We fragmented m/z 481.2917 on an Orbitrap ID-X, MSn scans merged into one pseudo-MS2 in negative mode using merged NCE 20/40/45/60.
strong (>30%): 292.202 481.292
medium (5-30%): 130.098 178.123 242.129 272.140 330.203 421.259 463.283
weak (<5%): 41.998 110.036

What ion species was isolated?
[M-H]-
Molecular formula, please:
C26H38N6O3
Calc. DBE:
11
Report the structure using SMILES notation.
NC(=O)C(Cc1ccccc1)NC(=O)C(CCCN=C(N)N)NC(=O)C12CC3CC(CC(C3)C1)C2
